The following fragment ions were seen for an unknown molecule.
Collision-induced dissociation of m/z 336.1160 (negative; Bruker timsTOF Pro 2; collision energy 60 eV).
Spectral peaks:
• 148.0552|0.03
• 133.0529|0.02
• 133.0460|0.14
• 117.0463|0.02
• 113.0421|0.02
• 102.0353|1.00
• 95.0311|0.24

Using [M-H]-, the arithmetic 336.1160 + 1.0073 gives 337.1233 Da for M.
For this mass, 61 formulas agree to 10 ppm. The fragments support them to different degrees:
C12H16FN9S -0.2 ppm, 100%
C16H17F2N3O3 -1.5 ppm, 100%
C19H16FN3O2 +1.8 ppm, 100%
C9H14F3N9O2 +3.0 ppm, 100%
C19H16FN3O2 or C12H16FN9S? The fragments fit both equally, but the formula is C19H16FN3O2 (+1.8 ppm, RDBE 13).
Candidate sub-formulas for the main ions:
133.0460 C9H6F-, loss of C10H9N3O2
102.0353 C7H4N-, loss of C12H11FN2O2
95.0311 C6H4F-, loss of C13H11N3O2
Likely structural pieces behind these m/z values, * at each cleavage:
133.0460 *C1CCc2ccc(F)cc21
95.0311 *c1ccc(F)cc1*
Correct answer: Cc1nnc(-c2cccc(C(=O)NC3CCc4ccc(F)cc43)c2)o1 with formula C19H16FN3O2
